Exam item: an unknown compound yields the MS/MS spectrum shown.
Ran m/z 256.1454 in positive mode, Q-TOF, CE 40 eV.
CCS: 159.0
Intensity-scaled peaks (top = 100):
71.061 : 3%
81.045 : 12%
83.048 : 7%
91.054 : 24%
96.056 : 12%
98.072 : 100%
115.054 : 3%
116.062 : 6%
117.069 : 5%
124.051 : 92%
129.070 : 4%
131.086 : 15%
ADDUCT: [M+H]+
FORMULA: C15H17N3O
SMILES: Cn1nccc1NC(=O)CC1CC1c1ccccc1
NAME: N-(1-methyl-1H-pyrazol-5-yl)-2-[(1S,2R)-2-phenylcyclopropyl]acetamide
